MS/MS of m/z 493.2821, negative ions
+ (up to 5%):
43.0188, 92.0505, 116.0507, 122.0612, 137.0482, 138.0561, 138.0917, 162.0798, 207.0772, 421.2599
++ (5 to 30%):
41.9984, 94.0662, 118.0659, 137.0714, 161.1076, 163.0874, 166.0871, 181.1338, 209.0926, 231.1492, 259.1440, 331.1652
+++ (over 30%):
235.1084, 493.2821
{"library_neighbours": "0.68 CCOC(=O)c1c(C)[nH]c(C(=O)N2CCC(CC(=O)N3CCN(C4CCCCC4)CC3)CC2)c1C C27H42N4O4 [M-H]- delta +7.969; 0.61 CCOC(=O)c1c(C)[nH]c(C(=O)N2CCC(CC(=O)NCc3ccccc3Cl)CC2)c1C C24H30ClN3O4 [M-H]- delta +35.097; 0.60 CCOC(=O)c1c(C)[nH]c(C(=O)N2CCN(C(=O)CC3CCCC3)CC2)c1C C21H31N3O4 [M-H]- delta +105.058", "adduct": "[M-H]-", "neutral_mass": "494.2893", "candidate_formulas": "C28H38N4O4 (+0.1 ppm), C21H38N10O2S (-1.2 ppm), C15H37F3N10O5 (-1.4 ppm), C25H39FN4O5 (-2.2 ppm), C20H43ClN8O2S (-4.9 ppm); 66 CHNOPSFCl formulas within 5 ppm", "formula": "C28H38N4O4", "diagnostic_ions": "41.9984 = cyanate", "smiles": "c1cccc(N2CCN(C(=O)C(C)C3CCN(C(=O)c4[nH]c(C)c(C(=O)OCC)c4C)CC3)CC2)c1", "instrument": "Orbitrap ID-X, MSn scans merged into one pseudo-MS2", "collision_energy": "stepped or merged NCE 20/40/60"}
